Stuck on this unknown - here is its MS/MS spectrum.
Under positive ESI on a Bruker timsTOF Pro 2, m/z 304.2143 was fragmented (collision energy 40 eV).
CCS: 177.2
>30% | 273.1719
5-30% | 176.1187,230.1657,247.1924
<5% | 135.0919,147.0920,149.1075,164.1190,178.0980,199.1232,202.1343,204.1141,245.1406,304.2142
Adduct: [M+H]+
Formula: C16H25N5O
Name: 3-methyl-1-[1-(2-methyl-5,6,7,8-tetrahydroquinazolin-4-yl)piperidin-4-yl]urea
Smiles: CNC(=O)NC1CCN(c2nc(C)nc3c2CCCC3)CC1
